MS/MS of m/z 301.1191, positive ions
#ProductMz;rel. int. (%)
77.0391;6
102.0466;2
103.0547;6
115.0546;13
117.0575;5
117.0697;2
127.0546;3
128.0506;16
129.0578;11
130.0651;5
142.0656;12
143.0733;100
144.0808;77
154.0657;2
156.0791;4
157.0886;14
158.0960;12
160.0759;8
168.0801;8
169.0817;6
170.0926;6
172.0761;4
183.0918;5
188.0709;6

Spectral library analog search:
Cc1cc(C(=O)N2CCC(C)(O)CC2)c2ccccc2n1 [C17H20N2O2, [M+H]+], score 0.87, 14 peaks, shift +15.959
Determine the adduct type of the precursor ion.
[M+H]+
Which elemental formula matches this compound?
C16H16N2O4
Predicted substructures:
carboxylic acid, amide, benzene ring, pyridine, morpholine
Annotated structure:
Cc1cc(C(=O)N2CCOCC2C(=O)O)c2ccccc2n1
Which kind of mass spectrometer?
Bruker timsTOF Pro 2
Collision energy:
60 eV
Collision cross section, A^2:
169.9
